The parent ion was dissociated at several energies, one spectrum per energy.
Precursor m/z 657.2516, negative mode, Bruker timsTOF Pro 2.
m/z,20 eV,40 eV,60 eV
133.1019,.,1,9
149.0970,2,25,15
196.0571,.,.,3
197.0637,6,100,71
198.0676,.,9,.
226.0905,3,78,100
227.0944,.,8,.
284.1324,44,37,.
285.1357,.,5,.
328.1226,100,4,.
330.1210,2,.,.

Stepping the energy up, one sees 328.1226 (C15H22NO5S-) lose its lead to 226.0905 (C11H16NO2S-).
{"adduct": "[2M-H]-", "fragments": "328.1226 C15H22NO5S-; 284.1324 C14H22NO3S-; 226.0905 C11H16NO2S-; 197.0637 C10H13O2S-; 149.0970 C10H13O-", "formula": "C15H23NO5S", "smiles": "Cc1cc(C)c(S(=O)(=O)N(C)C(C)CO)c(C)c1CC(=O)O"}
